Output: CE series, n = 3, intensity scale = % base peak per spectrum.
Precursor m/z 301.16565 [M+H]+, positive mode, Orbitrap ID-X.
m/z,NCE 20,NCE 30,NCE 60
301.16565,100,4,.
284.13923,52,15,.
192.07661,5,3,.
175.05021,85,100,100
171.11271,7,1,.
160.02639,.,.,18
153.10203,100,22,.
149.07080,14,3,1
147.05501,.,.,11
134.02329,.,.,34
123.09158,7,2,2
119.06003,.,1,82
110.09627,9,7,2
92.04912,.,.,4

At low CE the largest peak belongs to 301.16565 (C16H21N4O2+); by high CE, 175.05021 (C9H7N2O2+) is largest.
{"fragments": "284.13923 C16H18N3O2+; 175.05021 C9H7N2O2+; 160.02639 C8H4N2O2+; 153.10203 C8H13N2O+; 149.07080 C8H9N2O+; 147.05501 C8H7N2O+; 134.02329 C7H4NO2+; 119.06003 C7H7N2+", "formula": "C16H20N4O2", "name": "2-[3-(1-methyl-1H-pyrazol-4-yl)furan-2-carbonyl]-octahydrocyclopenta[c]pyrrol-3a-amine", "smiles": "Cn1cc(-c2ccoc2C(=O)N2CC3CCCC3(N)C2)cn1"}
